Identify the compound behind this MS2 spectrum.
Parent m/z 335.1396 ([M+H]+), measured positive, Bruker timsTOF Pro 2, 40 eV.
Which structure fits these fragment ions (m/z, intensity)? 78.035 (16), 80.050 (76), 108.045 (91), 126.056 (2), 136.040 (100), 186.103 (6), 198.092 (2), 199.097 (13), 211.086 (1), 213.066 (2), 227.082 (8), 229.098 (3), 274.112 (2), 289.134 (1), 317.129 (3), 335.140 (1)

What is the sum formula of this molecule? C20H18N2O3. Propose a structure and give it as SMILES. Cc1ccc(Oc2ccccc2NC(=O)c2ccn(C)c(=O)c2)cc1.
